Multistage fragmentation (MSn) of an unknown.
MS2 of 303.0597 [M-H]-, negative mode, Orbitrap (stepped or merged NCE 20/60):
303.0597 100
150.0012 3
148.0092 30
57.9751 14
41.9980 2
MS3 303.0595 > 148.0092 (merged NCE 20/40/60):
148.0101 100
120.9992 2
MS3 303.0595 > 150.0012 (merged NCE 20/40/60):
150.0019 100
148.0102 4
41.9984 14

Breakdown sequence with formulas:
C18H11N2OS- -(C11H7O)-> C7H4N2S-
Which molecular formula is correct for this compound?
C18H12N2OS
Annotated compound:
N-(1,3-benzothiazol-2-yl)naphthalene-2-carboxamide
Report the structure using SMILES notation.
O=C(Nc1nc2ccccc2s1)c1ccc2ccccc2c1
